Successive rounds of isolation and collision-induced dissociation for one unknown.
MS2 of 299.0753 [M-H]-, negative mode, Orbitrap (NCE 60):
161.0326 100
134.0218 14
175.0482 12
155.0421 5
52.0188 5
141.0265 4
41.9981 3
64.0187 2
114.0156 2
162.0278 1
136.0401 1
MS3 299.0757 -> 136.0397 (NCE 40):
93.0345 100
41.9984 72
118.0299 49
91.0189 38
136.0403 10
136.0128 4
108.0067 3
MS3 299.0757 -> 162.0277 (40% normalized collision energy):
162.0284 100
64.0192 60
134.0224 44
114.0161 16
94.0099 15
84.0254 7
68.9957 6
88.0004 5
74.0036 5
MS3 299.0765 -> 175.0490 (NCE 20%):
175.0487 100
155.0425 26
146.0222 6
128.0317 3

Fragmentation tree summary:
C12H10F3N4O2- -(C5H4N2O2)-> C7H6F3N2-
Question: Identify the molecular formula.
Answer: C12H11F3N4O2
Question: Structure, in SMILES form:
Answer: C(CC#N)N(C)C(=O)C(=O)Nc1cc(C(F)(F)F)ccn1
